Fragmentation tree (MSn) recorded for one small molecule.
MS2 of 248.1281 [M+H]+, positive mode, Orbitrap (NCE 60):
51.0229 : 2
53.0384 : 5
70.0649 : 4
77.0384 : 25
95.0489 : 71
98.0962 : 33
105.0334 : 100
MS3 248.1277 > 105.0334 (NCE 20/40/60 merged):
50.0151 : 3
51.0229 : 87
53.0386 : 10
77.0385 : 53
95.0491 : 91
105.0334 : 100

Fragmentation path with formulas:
C14H18NO3+ -(C7H13NO2)-> C7H5O+
Formula: C14H17NO3
Smiles: CC1(C(=O)O)CCCCN1C(=O)c1ccccc1
